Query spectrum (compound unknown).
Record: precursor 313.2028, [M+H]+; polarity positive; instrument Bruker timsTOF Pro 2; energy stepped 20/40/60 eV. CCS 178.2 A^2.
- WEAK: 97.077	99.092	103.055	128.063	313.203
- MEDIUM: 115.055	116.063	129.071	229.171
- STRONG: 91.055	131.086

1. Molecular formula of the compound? C18H24N4O
2. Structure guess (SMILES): CC(=Cc1ccccc1)CN1CCN(C)C(c2nc(C)no2)C1
